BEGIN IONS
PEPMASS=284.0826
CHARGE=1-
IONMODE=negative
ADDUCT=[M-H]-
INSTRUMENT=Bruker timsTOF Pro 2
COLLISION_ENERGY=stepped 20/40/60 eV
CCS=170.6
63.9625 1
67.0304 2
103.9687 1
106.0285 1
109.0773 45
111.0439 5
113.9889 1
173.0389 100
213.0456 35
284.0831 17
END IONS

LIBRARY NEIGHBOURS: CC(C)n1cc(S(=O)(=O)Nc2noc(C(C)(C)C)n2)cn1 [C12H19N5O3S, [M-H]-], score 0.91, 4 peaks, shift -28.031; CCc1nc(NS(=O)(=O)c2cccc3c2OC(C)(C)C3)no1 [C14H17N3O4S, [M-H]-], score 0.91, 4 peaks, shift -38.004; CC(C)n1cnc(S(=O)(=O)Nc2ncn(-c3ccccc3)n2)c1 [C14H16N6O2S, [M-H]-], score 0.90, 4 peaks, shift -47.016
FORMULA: C10H15N5O3S
PRECURSOR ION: C10H14N5O3S-
FRAGMENTS: 173.0389 C6H9N2O2S-; 109.0773 C6H9N2-
GROUPS: sulfonamide, imidazole
SMILES: CCc1nc(NS(=O)(=O)c2cn(C(C)C)cn2)no1
